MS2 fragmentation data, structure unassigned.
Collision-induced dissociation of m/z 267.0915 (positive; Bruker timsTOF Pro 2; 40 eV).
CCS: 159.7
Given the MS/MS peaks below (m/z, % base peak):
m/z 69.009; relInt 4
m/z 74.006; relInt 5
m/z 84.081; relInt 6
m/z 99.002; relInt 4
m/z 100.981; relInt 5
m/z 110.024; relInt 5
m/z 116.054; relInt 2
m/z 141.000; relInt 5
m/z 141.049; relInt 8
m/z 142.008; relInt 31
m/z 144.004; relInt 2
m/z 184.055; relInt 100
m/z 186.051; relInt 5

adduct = [M+H]+
precursor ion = C11H15N4O2S+
fragments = 184.055 C7H10N3OS+, 142.008 C4H4N3OS+, 141.049 C6H9N2S+, 110.024 C5H4NO2+, 99.002 C3H3N2S+
formula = C11H14N4O2S
rdbe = 7
groups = amide
smiles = Cc1cc(C(=O)Nc2nnc(CC(C)C)s2)no1
